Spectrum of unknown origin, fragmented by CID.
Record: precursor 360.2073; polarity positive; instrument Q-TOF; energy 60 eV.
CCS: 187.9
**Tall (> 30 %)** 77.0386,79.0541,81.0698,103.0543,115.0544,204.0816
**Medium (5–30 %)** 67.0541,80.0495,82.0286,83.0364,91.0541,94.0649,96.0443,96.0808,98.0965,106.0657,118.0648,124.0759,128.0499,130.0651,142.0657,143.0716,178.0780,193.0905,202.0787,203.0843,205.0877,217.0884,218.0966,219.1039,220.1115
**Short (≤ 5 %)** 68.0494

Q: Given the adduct [M+H]+, what is the neutral mass? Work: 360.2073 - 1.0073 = 359.2000 Da.
How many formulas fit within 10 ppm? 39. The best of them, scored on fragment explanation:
C23H25N3O +0.7 ppm, 100%
C20H26FN3O2 -2.5 ppm, 84%
C16H22FN9 +5.0 ppm, 88%
C23H25N3O accounts for the largest share of fragment intensity and is selected (+0.7 ppm, RDBE 13).
Proposed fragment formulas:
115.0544 C9H7+, loss of C14H19N3O
103.0543 C8H7+, loss of C15H19N3O
81.0698 C6H9+, loss of C17H17N3O
79.0541 C6H7+, loss of C17H19N3O
77.0386 C6H5+, loss of C17H21N3O; phenyl
Fragments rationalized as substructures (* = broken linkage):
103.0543 *CC(*)c1ccccc1
81.0698 *CCC1(C*)CC1
79.0541 *c1ccccc1
77.0386 *c1ccccc1
ID: O=C(NCC(c1ccccc1)c1c[nH]c2ccccc12)N1CCC2(CC2)C1  FORMULA: C23H25N3O
